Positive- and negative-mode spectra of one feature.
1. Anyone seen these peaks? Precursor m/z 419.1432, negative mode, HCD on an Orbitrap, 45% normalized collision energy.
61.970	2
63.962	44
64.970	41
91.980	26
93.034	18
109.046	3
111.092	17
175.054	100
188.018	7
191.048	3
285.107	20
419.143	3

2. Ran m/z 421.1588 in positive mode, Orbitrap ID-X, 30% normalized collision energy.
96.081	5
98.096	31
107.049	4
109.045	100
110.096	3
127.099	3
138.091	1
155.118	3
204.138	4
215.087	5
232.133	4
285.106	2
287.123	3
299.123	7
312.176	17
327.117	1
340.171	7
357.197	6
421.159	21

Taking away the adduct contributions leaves 420.1505 from 419.1432 as [M-H]-; 420.1515 from 421.1588 as [M+H]+.
Composition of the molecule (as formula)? C21H25FN2O4S
Give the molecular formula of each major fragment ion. from the [M-H]- precursor, 93.034 C6H5O-, 91.980 CH2NO2S-, 64.970 HO2S-, 63.962 O2S-
What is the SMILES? O=C(COc1ccccc1)N1CCC(CNS(=O)(=O)Cc2cccc(F)c2)CC1
